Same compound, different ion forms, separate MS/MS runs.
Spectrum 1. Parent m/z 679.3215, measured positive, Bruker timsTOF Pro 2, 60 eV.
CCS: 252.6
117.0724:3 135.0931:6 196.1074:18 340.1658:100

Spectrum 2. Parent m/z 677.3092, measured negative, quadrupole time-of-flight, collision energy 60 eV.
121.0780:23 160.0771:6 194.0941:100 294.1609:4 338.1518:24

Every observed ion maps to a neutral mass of 339.1571 from 679.3215 as [2M+H]+; 339.1582 from 677.3092 as [2M-H]-.
Question: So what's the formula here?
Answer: C19H21N3O3
Question: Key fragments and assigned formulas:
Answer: from the [2M-H]- precursor, 338.1518 C19H20N3O3-; 294.1609 C18H20N3O-; 194.0941 C9H12N3O2-; 160.0771 C10H10NO-; 121.0780 C7H9N2-
Question: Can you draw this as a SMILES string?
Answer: Cn1cncc1C1CN(C(=O)C2CCc3ccccc32)CC1C(=O)O
